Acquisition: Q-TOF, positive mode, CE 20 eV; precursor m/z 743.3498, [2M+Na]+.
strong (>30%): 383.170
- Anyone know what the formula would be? C18H24N4O4
